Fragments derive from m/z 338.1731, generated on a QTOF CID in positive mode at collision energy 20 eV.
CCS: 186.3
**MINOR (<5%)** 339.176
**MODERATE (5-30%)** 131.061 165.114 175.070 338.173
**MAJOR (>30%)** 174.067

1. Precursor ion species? [M+H]+
2. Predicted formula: C17H19N7O
3. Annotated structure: c12ccccn1cc(CNC(=O)N1CCN(c3ncccn3)CC1)n2
